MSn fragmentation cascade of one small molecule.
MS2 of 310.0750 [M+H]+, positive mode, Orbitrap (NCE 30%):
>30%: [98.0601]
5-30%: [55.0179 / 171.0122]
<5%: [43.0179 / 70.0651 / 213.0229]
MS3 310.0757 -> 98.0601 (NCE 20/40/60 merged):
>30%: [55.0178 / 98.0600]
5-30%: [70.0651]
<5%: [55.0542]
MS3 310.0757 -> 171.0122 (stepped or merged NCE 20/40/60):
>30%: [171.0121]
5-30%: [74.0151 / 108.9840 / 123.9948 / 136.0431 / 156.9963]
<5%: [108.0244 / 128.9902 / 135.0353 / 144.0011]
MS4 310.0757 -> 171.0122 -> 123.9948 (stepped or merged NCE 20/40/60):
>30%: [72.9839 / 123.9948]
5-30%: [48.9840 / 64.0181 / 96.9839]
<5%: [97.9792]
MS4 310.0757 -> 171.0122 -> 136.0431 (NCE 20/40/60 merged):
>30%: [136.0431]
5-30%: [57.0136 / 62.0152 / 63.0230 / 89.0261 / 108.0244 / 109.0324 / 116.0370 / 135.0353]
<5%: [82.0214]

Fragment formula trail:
C14H14ClFN3O2+ -(C9H6ClFN2O)-> C5H8NO+
C14H14ClFN3O2+ -(C7H9NO2)-> C7H5ClFN2+ -(CH2FN)-> C6H3ClN+
C14H14ClFN3O2+ -(C7H9NO2)-> C7H5ClFN2+ -(Cl)-> C7H5FN2+
1. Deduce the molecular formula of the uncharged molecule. C14H13ClFN3O2
2. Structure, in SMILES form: N1C(=O)CCCC1Cc1nc(-c2ccc(Cl)cc2F)no1
3. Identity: 6-{[3-(4-chloro-2-fluorophenyl)-1,2,4-oxadiazol-5-yl]methyl}piperidin-2-one
